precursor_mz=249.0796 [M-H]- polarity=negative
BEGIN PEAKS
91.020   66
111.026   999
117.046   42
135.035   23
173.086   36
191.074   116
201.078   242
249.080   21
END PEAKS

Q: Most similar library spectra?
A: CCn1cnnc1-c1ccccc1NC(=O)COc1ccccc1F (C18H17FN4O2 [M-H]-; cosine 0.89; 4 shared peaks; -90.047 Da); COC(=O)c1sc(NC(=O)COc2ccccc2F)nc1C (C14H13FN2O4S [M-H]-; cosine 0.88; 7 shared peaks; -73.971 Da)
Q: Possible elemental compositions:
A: C11H11FN4O2 (+1.1 ppm), C6H14F4N4S (-2.6 ppm), C9H16FN2O3P (-5.5 ppm), C10H15FO6 (+6.4 ppm), C11H20ClO2P (-8.3 ppm); 18 CHNOPSFCl formulas within 10 ppm
Q: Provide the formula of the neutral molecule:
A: C11H11FN4O2
Q: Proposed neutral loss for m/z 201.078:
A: CHFO
Q: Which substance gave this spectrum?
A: 2-(2-fluorophenoxy)-N-(4-methyl-4H-1,2,4-triazol-3-yl)acetamide
Q: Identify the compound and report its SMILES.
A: Cn1cnnc1NC(=O)COc1ccccc1F
Q: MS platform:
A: Bruker timsTOF Pro 2
Q: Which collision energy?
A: stepped 20/40/60 eV
Q: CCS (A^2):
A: 156.2
